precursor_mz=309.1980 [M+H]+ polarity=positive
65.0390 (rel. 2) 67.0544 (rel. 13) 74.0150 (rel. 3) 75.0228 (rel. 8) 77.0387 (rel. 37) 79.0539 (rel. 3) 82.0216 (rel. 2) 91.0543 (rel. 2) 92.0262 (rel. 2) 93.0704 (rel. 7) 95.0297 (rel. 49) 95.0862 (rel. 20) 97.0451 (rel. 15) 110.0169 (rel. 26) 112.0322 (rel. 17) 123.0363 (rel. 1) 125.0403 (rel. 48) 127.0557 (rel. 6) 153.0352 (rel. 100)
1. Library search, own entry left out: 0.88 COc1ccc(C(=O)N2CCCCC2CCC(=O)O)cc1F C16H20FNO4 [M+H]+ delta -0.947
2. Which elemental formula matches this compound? C17H25FN2O2
3. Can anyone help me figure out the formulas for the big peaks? 153.0352 C8H6FO2+; 125.0403 C7H6FO+; 112.0322 C6H5FO+; 110.0169 C6H3FO+; 97.0451 C6H6F+; 95.0862 C7H11+; 95.0297 C6H4F+; 77.0387 C6H5+
4. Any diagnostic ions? 77.0387 = phenyl
5. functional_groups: amide, methoxy, tertiary amine, benzene ring, aryl fluoride
6. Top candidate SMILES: COc1ccc(C(=O)NCC2(N(C)C)CCCCC2)cc1F
7. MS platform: Bruker timsTOF Pro 2
8. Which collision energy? 60 eV
9. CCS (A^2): 176.0
